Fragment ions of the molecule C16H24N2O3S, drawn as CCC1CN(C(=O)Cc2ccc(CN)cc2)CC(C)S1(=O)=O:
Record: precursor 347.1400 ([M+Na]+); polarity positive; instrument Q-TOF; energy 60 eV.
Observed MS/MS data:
strong (>30%): 77.0382
medium (5-30%): 176.1085 139.9950 133.0891 121.0294 120.0806 120.0486 119.0740 118.0669 105.0339 104.0502 104.0269 92.0184 91.0568 91.0528 63.9853
